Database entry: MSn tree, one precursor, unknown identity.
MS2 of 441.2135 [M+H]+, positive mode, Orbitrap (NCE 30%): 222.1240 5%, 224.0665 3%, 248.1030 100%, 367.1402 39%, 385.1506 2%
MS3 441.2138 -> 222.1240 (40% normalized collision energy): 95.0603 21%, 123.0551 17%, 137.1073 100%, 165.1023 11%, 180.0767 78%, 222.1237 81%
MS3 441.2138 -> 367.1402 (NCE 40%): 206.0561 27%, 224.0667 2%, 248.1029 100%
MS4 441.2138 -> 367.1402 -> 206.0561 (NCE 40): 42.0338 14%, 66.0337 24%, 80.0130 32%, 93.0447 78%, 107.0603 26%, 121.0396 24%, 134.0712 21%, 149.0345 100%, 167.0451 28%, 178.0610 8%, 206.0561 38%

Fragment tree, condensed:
C23H29N4O5+ -(C12H13NO3)-> C11H16N3O2+
C23H29N4O5+ -(C4H10O)-> C19H19N4O4+ -(C10H11NO)-> C9H8N3O3+
Question: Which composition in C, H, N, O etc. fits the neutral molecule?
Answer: C23H28N4O5
Question: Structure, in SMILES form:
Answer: CCCCOC(=O)c1ccc(NC(=O)c2cc3c(=O)n(C)c(=O)n(C)c3n2CCC)cc1
